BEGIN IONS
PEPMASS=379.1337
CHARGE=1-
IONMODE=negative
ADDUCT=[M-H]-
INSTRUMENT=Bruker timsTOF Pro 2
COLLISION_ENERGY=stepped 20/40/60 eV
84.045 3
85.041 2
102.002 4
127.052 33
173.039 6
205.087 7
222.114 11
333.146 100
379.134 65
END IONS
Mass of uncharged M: 380.1406. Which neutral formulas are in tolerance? C18H24N2O5S (+1.0 ppm), C14H25F4O5P (+9.0 ppm), C15H20N6O6 (-9.1 ppm), C15H25F5O3S (-9.2 ppm); 121 CHNOPSFCl formulas within 10 ppm. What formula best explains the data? C18H24N2O5S. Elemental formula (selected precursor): C18H23N2O5S-. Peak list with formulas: 333.146 C17H21N2O5-; 222.114 C12H16NO3-; 205.087 C12H13O3-; 173.039 C6H9N2O2S-; 127.052 C5H7N2O2-; 102.002 C3H4NOS-; 84.045 C4H6NO-. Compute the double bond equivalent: 8. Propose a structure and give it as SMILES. CCOc1ccc(CC(CNC(=O)C2CSCN2C(C)=O)C(=O)O)cc1.
